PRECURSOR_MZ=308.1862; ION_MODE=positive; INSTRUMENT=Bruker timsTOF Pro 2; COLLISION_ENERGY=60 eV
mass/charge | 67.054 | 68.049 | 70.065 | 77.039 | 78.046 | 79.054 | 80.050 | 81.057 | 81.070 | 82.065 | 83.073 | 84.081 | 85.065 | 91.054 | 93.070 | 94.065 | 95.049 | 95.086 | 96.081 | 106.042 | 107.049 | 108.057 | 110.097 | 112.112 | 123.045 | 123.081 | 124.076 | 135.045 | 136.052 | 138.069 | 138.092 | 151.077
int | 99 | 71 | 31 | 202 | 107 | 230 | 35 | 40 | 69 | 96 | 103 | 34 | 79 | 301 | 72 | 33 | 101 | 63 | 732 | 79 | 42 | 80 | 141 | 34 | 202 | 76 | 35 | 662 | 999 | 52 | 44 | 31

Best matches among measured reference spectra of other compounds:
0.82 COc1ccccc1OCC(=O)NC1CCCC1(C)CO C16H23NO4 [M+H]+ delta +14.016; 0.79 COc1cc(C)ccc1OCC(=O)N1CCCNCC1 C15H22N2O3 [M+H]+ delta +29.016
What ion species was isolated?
[M+H]+
What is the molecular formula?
C17H25NO4
Fragment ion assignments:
136.052 C8H8O2+; 135.045 C8H7O2+; 96.081 C6H10N+
Any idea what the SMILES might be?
COc1cc(C)ccc1OCC(=O)N1CCCC(C)(O)CC1
